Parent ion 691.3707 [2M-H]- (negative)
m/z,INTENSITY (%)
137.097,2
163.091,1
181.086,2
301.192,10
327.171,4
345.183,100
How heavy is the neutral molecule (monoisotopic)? 346.1893
Which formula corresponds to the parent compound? C19H26N2O4
Annotated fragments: 345.183 C19H25N2O4-, 327.171 C19H23N2O3-, 301.192 C18H25N2O2-
Q: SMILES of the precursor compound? CNC(=O)c1ccc(C)c(NC(=O)CC2(CC(=O)O)CCCCC2)c1
Name: 2-[1-({[2-methyl-5-(methylcarbamoyl)phenyl]carbamoyl}methyl)cyclohexyl]acetic acid
Which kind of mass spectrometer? Bruker timsTOF Pro 2
CE: 40 eV
Collision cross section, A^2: 262.5
